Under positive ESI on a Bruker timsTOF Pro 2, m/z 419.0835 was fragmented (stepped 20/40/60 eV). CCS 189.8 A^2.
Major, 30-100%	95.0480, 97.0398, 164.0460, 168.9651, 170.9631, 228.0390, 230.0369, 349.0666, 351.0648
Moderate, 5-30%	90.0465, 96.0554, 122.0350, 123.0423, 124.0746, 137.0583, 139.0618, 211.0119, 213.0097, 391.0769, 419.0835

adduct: [M+H]+
formula: C17H19BrN6O2
smiles: Cc1nc(Cn2cc(C(=O)NCC(C)(C)c3cccc(Br)c3)nn2)no1
